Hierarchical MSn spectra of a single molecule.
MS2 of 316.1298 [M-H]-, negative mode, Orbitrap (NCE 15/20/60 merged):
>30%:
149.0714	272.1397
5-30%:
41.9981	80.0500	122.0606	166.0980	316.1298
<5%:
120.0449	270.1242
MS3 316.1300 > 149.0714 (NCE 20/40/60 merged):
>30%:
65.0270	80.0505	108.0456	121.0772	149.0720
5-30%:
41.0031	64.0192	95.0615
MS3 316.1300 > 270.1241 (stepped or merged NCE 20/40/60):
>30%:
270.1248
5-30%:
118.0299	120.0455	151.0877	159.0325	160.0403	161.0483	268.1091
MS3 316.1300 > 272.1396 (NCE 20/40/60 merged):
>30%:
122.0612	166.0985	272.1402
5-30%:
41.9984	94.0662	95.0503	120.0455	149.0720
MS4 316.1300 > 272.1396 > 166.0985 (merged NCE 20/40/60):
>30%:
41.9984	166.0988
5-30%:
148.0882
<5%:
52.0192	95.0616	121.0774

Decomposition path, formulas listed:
C16H18N3O4- -(C8H9NO3)-> C8H9N2O-
C16H18N3O4- -(CH2O2)-> C15H16N3O2-
C16H18N3O4- -(CO2)-> C15H18N3O2- -(C7H6O)-> C8H12N3O-
- Formula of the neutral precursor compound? C16H19N3O4
- What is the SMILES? Cc1nn(C)cc1CCC(=O)N1CCc2occc2C1C(=O)O
